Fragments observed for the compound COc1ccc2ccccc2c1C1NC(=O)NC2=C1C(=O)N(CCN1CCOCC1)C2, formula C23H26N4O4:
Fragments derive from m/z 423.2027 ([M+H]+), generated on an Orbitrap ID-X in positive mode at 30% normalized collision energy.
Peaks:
| M/Z | I % | Ion |
| ---: | ---: | ---: |
| 265.1295 | 100.0 | C12H17N4O3+ |
| 178.0610 | 57.8 | C8H8N3O2+ |
| 180.0768 | 5.2 | C8H10N3O2+ |
| 423.2021 | 3.6 | C23H27N4O4+ |
| 336.1341 | 3.2 | C19H18N3O3+ |
